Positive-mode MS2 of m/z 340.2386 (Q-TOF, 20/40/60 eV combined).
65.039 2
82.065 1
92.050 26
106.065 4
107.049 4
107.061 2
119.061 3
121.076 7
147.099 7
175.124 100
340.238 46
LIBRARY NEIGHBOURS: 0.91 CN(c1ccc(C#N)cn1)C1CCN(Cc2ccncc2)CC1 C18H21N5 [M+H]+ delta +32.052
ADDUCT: [M+H]+
CANDIDATE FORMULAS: C21H29N3O (+0.8 ppm), C19H34NO2P (-4.1 ppm), C13H30FN5O4 (+9.3 ppm); 18 CHNOPSFCl formulas within 10 ppm
FORMULA: C21H29N3O
DIAGNOSTIC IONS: 107.049 = hydroxybenzyl
SMILES: c1(CN2CCC(NC(C)CCc3ccc(O)cc3)CC2)ccncc1
